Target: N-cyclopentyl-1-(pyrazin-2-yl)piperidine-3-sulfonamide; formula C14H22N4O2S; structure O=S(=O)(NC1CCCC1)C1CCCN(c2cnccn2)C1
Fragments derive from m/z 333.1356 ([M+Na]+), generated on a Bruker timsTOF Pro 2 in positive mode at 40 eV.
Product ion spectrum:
162.1027 ... 1000 <C9H12N3+> | 163.0922 ... 624 <C6H15N2OS+> | 113.0826 ... 296 | 108.0562 ... 176 <C5H6N3+> | 96.0552 ... 154 <C4H6N3+> | 135.0600 ... 135 <C4H11N2OS+> | 139.0617 ... 117 | 84.0537 ... 105 | 144.1023 ... 94 | 109.0476 ... 87 | 159.0434 ... 85 | 148.0683 ... 81 <C5H12N2OS+> | 163.0986 ... 79 | 146.0524 ... 73 <C5H10N2OS+> | 137.0604 ... 65 | 159.0410 ... 64 | 173.1090 ... 60 | 143.0839 ... 56 | 169.0954 ... 56 | 135.0753 ... 55
